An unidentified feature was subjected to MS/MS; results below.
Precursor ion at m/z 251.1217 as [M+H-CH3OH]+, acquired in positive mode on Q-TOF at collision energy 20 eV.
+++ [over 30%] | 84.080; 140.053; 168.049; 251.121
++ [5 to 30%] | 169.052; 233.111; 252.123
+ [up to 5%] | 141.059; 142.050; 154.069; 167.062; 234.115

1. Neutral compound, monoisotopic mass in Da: 282.1402
2. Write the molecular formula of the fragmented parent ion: C13H19N2OS+
3. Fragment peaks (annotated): 233.111 C13H17N2S+, 168.049 C8H10NOS+, 140.053 C7H10NS+, 84.080 C5H10N+
4. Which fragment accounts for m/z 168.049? C8H10NOS+
5. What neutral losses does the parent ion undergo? H2O (water) to 233.111
6. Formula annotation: C14H22N2O2S
7. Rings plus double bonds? 5
8. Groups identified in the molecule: amide; methoxy; thiazole
9. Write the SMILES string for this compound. COC1(CNC(=O)Cc2csc(C(C)C)n2)CCC1
10. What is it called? N-[(1-methoxycyclobutyl)methyl]-2-[2-(propan-2-yl)-1,3-thiazol-4-yl]acetamide
